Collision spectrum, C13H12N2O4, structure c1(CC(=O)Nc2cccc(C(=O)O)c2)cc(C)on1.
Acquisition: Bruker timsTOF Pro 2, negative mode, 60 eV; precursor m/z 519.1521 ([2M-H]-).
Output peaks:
mz,intensity
82.031,4
96.046,100
118.031,6
162.020,8
173.071,3
Ion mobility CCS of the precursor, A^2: 220.1
